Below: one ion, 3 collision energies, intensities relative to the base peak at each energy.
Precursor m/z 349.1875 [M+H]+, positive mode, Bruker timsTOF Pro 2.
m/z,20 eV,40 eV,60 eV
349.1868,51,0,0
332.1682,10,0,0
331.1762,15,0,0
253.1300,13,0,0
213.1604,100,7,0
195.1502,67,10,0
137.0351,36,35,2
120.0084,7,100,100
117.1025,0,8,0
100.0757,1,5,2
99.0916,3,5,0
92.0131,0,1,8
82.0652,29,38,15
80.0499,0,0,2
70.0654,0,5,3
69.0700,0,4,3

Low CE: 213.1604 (C11H21N2O2+) most intense. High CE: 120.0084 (C6H2NO2+) most intense.
Q: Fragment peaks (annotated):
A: 331.1762 C17H23N4O3+, 253.1300 C11H17N4O3+, 213.1604 C11H21N2O2+, 195.1502 C11H19N2O+, 137.0351 C6H5N2O2+, 120.0084 C6H2NO2+, 82.0652 C5H8N+
Q: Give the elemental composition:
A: C17H24N4O4
Q: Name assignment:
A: rac-4-[(3R,4R)-4-cyclopentaneamido-3-hydroxypiperidine-1-carbonyl]-1H-pyrrole-2-carboxamide
Q: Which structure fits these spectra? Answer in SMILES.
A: NC(=O)c1cc(C(=O)N2CCC(NC(=O)C3CCCC3)C(O)C2)c[nH]1
